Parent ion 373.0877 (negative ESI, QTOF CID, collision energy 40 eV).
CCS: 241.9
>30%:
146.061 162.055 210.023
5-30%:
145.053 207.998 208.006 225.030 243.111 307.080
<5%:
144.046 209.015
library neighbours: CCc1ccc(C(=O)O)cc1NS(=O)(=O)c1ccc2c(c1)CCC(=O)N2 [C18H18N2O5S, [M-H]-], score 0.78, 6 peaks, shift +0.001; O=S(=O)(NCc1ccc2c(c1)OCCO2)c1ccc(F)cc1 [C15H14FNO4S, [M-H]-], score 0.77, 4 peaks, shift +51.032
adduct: [M+HCOO]-
candidate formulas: C8H16F4N2O7 (+0.4 ppm), C14H17FN2O4S (+0.6 ppm), C14H14F2N2O5 (+7.4 ppm); 78 CHNOPSFCl formulas within 10 ppm
formula: C14H17FN2O4S
smiles: O=C1NCCc2ccc(S(=O)(=O)N3CC(F)CC3CO)cc21
